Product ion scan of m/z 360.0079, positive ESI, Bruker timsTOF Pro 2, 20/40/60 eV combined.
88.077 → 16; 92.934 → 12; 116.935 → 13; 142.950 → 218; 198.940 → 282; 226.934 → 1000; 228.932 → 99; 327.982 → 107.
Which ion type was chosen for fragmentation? [M+H]+. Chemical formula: C13H14BrNO6. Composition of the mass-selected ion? C13H15BrNO6+. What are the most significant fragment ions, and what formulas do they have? 226.934 C8H4BrO3+; 198.940 C7H4BrO2+; 142.950 C5H4Br+. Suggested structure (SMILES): COCCN(CC(=O)O)C(=O)c1cc(Br)c2c(c1)OCO2. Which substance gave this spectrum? 2-[1-(7-bromo-1,3-dioxaindan-5-yl)-N-(2-methoxyethyl)formamido]acetic acid.
